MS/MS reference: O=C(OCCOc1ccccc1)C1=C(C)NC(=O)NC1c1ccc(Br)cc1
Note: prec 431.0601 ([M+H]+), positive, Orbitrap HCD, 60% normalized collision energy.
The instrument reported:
    ProductMz  Relative (%)    Annotation
=========================================
      102.046            16         C8H6+
      111.044            22       C6H7O2+
      143.072            38
      180.964            41
      183.975            16      C7H7BrN+
      206.980            30      C10H8Br+
      208.959           100
      209.955            45     C8H5BrNO+
      221.991            51     C10H9BrN+
      232.960            11     C11H6BrO+
